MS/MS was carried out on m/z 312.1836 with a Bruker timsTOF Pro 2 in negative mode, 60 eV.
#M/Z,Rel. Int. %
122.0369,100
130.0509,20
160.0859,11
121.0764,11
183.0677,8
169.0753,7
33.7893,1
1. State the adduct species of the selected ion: [M-H]-
2. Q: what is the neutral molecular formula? C17H23N5O
3. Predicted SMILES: CCc1nnc(C)cc1C(=O)Nc1cnn(C2CCCC2)c1C
